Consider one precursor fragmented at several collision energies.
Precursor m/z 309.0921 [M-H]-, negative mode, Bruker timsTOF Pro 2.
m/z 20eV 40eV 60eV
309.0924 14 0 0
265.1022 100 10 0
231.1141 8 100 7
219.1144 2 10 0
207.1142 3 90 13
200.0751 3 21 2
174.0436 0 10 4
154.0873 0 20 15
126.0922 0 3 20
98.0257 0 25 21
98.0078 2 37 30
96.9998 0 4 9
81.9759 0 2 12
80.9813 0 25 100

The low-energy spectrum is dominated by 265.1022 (C13H17N2O2S-), the high-energy spectrum by 80.9813 (C4HS-).
fragments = 265.1022 C13H17N2O2S-; 154.0873 C8H12NO2-; 126.0922 C7H12NO-; 98.0257 C4H4NO2-; 98.0078 C4H4NS-; 80.9813 C4HS-
formula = C14H18N2O4S
smiles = CC(C)CN1CC(C(=O)Nc2cc(C(=O)O)cs2)CC1=O
name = 5-[1-(2-methylpropyl)-5-oxopyrrolidine-3-amido]thiophene-3-carboxylic acid
